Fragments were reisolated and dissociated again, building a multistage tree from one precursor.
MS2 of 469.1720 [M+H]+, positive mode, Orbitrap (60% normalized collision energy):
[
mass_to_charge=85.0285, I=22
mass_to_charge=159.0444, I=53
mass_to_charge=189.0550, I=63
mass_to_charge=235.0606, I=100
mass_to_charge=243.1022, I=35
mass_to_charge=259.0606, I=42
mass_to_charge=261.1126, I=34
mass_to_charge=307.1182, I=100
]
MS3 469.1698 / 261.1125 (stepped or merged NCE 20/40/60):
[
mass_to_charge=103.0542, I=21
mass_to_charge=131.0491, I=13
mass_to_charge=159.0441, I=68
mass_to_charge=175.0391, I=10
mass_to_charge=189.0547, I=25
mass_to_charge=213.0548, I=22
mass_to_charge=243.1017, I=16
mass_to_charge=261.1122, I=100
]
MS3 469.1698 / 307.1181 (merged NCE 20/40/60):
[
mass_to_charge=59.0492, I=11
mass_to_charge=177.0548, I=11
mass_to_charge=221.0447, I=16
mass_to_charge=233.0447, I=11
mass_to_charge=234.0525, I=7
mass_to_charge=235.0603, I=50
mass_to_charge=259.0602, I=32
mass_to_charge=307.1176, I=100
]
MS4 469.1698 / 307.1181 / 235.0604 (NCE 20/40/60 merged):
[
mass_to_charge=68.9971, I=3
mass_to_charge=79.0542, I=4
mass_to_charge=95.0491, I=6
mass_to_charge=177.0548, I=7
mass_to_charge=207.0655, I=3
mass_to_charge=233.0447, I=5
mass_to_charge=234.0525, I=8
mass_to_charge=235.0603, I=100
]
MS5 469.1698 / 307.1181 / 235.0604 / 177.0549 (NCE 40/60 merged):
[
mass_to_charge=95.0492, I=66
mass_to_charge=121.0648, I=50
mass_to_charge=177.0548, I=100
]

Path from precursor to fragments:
C22H29O11+, minus C7H12O7 gives C15H17O4+
C22H29O11+, minus C6H10O5 gives C16H19O6+, minus C4H8O gives C12H11O5+, minus C2H2O2 gives C10H9O3+
Question: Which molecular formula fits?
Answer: C22H28O11
Question: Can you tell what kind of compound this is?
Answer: Benzopyrans / 1-benzopyrans
Question: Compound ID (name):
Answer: Prim-O-glucosylcimifugin
Question: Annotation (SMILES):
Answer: C1c2c(cc3oc(COC4OC(CO)C(O)C(O)C4O)cc(=O)c3c2OC)OC1C(C)(C)O
